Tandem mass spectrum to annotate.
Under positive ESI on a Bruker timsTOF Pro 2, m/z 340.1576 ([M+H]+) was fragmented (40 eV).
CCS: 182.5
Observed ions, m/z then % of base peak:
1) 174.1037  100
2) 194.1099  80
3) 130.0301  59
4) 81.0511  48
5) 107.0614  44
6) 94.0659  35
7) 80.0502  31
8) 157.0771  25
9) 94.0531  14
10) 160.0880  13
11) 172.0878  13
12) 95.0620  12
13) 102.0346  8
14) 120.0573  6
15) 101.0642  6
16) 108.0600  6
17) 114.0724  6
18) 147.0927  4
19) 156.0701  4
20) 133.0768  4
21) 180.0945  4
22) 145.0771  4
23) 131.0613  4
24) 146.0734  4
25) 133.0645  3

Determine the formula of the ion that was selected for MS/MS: C18H19FN5O+. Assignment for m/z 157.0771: C7H10FN2O+. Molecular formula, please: C18H18FN5O. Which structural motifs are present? amide, tertiary amine, nitrile, benzene ring, pyrrolidine, pyrimidine. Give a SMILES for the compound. N#Cc1ccc(C(=O)NCC2CC(F)CN2Cc2ncccn2)cc1. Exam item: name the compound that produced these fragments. 4-cyano-N-{[(2S,4S)-4-fluoro-1-[(pyrimidin-2-yl)methyl]pyrrolidin-2-yl]methyl}benzamide.
